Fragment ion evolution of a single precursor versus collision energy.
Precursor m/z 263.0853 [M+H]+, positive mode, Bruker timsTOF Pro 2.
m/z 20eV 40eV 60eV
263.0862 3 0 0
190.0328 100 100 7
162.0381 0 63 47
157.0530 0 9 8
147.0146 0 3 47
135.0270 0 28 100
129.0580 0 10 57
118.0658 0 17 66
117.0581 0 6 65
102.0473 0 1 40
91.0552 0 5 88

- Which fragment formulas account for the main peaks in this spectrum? 190.0328 C10H8NOS+; 162.0381 C9H8NS+; 147.0146 C8H5NS+
- Neutral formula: C13H14N2O2S
- Structure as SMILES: Cc1ccc(-c2c[nH]cc2C(=O)N2CC(O)C2)s1
